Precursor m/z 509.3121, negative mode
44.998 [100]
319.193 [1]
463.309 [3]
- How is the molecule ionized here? [M+HCOO]-
- Which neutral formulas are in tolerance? C27H44O6 (+0.2 ppm), C23H41ClN8 (-0.8 ppm), C21H45FN6S2 (+1.7 ppm), C28H45FO2S (+3.2 ppm), C20H41FN6O5 (+3.6 ppm); 27 CHNOPSFCl formulas within 5 ppm
- Neutral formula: C27H44O6
- To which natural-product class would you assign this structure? Terpenoids / Steroids / Ecdysteroids
- Give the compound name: Ponasterone A
- Annotation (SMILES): CC(C)CCC(O)C(C)(O)C1CCC2(O)C3=CC(=O)C4CC(O)C(O)CC4(C)C3CCC12C
- Documented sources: Taxus cuspidata, Taxus brevifolia, Pteridium aquilinum and others
- Instrument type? Orbitrap ID-X
- Which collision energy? NCE 30%
